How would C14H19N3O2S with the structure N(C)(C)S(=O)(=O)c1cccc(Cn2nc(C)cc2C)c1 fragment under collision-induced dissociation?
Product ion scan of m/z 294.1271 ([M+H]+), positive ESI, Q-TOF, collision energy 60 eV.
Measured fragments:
65.039 22.7
77.039 2.9
89.039 5.1
90.047 2.8
91.055 100.0
CCS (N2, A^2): 169.4
